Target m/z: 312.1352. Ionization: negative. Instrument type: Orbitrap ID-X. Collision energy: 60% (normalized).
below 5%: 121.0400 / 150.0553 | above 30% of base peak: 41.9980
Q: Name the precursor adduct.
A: [M-H]-
Q: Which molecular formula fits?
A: C17H19N3O3
Q: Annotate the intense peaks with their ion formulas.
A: 41.9980 CNO-
Q: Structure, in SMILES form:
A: COc1cccc(C(=O)NCCCNC(=O)c2ccncc2)c1
